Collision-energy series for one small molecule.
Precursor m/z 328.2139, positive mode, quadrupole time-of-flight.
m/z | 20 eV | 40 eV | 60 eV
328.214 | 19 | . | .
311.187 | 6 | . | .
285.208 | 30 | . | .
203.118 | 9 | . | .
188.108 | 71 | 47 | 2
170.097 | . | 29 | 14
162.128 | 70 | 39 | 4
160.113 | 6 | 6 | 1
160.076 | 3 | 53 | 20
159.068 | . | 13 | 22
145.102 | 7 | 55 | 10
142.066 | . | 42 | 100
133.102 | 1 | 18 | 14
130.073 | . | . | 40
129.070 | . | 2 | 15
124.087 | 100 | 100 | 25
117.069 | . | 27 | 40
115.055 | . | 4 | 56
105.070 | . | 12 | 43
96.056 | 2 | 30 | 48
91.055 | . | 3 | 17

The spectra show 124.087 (C6H10N3+) as the strongest signal at low energy, with 142.066 (C10H8N+) taking its place at high energy.
ADDUCT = [M+H]+
FRAGMENTS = 188.108 C12H14NO+, 170.097 C12H12N+, 162.128 C11H16N+, 160.076 C10H10NO+, 145.102 C11H13+, 142.066 C10H8N+, 133.102 C10H13+, 129.070 C10H9+
FORMULA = C18H25N5O
SMILES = CCc1ccc2c(c1)CCN(C(=O)NCc1nn(CC)nc1C)C2
NAME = 6-ethyl-N-[(2-ethyl-5-methyl-2H-1,2,3-triazol-4-yl)methyl]-1,2,3,4-tetrahydroisoquinoline-2-carboxamide
